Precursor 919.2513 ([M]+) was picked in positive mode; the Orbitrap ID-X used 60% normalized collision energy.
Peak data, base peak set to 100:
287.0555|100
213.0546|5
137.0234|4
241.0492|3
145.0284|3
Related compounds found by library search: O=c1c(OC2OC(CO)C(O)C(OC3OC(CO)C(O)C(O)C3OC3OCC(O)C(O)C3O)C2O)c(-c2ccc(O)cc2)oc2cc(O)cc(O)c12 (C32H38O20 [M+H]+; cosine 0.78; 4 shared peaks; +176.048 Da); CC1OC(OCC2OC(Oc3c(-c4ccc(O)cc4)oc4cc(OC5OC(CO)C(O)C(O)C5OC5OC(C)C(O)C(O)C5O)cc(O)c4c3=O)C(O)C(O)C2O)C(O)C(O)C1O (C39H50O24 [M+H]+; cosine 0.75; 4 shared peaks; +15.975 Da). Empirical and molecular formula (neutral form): C42H47O23+. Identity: Cyanidin 3-xylosyl(feruloylglucosyl)galactoside. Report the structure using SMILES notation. COc1cc(C=CC(=O)OCC2OC(OCC3OC(Oc4cc5c(O)cc(O)cc5[o+]c4-c4ccc(O)c(O)c4)C(OC4OCC(O)C(O)C4O)C(O)C3O)C(O)C(O)C2O)ccc1O. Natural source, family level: Apiaceae.
